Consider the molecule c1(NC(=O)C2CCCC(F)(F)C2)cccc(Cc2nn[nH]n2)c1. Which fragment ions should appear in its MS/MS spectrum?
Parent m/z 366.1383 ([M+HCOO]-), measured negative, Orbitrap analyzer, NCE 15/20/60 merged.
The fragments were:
320.1329 [1.00] (C15H16F2N5O-); 257.1092 [0.05]; 157.0402 [0.05]; 146.0719 [0.04]; 146.0481 [0.03]; 131.0610 [0.10]; 118.0658 [0.19] (C8H8N-); 42.0093 [0.09]
